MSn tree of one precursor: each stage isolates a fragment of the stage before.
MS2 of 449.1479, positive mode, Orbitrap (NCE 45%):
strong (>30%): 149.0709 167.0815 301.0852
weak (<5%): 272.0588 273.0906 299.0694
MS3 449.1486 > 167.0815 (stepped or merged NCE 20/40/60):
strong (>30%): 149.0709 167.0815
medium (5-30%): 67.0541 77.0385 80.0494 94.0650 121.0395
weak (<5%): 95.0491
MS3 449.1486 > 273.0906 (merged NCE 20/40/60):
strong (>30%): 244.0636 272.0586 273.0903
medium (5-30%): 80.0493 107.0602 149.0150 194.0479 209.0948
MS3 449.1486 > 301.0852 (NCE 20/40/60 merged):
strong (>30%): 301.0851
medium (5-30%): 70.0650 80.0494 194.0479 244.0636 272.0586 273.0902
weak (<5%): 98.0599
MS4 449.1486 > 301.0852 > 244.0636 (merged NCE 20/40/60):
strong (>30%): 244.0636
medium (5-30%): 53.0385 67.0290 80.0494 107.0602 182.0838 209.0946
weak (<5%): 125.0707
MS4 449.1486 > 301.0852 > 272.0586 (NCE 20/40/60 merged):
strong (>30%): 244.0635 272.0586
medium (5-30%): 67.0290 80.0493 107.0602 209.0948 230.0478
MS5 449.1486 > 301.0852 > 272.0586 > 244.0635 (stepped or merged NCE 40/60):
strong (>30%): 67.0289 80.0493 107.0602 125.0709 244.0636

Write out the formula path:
C23H22ClN6O2+ -(C8H8N2O)-> C15H14ClN4O+ -(C2H3NO)-> C13H11ClN3+
C23H22ClN6O2+ -(C8H8N2O)-> C15H14ClN4O+ -(CH3N)-> C14H11ClN3O+ -(CO)-> C13H11ClN3+
Q: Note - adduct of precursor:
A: [M+H]+
Q: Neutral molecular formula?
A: C23H21ClN6O2
Q: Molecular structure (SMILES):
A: O=C(c1n[nH]c2c1CCCC2)N1CCc2c(nc3cc(-c4ccccc4Cl)[nH]n3c2=O)C1
